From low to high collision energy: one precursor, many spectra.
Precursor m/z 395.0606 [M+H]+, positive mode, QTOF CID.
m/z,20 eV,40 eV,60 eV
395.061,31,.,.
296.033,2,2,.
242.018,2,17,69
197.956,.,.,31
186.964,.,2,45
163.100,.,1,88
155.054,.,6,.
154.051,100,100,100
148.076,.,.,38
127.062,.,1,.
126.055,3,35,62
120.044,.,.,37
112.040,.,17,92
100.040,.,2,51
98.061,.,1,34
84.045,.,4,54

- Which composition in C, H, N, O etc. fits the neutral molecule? C17H19BrN2O4
- Structure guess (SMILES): CC1(C)CN(C(=O)CCN2C(=O)CCC2=O)c2ccc(Br)cc2O1
